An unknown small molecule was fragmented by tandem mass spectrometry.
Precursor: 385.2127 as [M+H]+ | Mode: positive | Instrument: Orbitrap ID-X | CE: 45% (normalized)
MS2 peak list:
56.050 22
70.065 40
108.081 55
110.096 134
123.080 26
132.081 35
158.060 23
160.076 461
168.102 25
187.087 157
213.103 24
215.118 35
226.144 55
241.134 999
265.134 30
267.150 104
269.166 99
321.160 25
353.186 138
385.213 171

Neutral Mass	384.2049
Fragments	241.134 C15H17N2O+; 187.087 C11H11N2O+; 160.076 C10H10NO+
Formula	C22H28N2O4
Rdbe	10
Smiles	CCC1CN2CCC3(C(=O)Nc4ccccc43)C2CC1C(=COC)C(=O)OC
Main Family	Rubiaceae
